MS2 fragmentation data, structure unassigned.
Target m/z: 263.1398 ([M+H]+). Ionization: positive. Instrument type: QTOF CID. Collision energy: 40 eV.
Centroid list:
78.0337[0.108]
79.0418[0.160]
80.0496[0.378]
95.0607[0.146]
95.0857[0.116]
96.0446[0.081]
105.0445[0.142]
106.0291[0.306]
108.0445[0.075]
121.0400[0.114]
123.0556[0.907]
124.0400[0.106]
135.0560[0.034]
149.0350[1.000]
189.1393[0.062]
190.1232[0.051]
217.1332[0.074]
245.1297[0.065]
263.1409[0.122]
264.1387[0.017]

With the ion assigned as [M+H]+, the free molecule has mass 263.1398 - 1.0073 = 262.1325.
Formula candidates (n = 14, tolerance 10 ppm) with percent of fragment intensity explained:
C7H18N8OS +0.4 ppm, 77%
C14H18N2O3 +3.0 ppm, 100%
C9H19ClN6O +6.2 ppm, 53%
C8H19N6O2P +6.9 ppm, 59%
C7H15FN8O2 +8.9 ppm, 57%
The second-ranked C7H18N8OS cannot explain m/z 217.1332, whereas C14H18N2O3 assigns it as C13H17N2O+.
In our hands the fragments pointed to C14H18N2O3: +3.0 ppm, RDBE 7.
Fragment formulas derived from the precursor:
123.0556 C6H7N2O+, loss of C8H12O2
106.0291 C6H4NO+, loss of C8H15NO2
105.0445 C6H5N2+, loss of C8H14O3
95.0857 C7H11+, loss of C7H8N2O3
95.0607 C5H7N2+, loss of C9H12O3
80.0496 C5H6N+, loss of C9H13NO3
79.0418 C5H5N+, loss of C9H14NO3
These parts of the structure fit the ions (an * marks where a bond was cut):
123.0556 *NC(=O)c1ccncc1
106.0291 *C(=O)c1ccncc1
95.0857 *C1CCCCCC1*
80.0496 *c1ccncc1
The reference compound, O=C(NC1CCCCCC1C(=O)O)c1ccncc1, has the formula C14H18N2O3.
